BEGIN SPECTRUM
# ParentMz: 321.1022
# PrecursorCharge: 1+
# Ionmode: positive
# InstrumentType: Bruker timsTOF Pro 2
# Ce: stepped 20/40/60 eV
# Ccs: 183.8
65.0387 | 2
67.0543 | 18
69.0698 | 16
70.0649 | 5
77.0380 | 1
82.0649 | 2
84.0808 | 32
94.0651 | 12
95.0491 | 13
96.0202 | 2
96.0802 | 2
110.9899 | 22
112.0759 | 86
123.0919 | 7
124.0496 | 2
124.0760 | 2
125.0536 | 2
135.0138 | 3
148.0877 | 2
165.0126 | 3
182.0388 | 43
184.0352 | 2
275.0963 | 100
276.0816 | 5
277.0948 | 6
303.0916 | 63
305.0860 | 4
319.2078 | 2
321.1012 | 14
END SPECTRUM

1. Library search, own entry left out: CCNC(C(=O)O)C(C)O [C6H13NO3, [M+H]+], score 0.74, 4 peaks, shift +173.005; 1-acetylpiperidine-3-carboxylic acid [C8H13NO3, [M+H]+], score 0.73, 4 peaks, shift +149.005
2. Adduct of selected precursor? [M+H]+
3. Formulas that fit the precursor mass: C16H17ClF4 (-1.8 ppm), C14H16N4O3S (+1.9 ppm), C10H21FO8S (+2.5 ppm), C13H18ClF5O (-5.3 ppm); 73 CHNOPSFCl formulas within 10 ppm
4. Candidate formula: C14H16N4O3S
5. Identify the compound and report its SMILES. O=C1CCCCC(C(=O)NCc2noc(-c3cccs3)n2)N1
